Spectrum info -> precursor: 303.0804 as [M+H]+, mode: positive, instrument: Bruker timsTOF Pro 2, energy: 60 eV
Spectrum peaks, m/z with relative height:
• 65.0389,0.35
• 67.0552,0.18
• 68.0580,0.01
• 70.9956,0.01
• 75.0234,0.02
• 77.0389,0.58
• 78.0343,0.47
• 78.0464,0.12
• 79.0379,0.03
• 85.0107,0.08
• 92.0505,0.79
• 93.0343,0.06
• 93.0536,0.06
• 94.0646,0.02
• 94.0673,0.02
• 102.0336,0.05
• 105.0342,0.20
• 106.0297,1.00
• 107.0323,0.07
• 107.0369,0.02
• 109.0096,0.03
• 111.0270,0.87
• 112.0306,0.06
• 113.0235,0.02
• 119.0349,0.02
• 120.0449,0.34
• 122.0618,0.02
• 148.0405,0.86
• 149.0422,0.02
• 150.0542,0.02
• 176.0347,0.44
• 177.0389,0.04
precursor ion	C15H15N2O3S+
diagnostic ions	105.0342 = benzoyl, 77.0389 = phenyl
formula	C15H14N2O3S
groups	amide, lactam, benzene ring, thiophene
smiles	O=C1COc2cc(C(=O)NCCc3ccsc3)ccc2N1
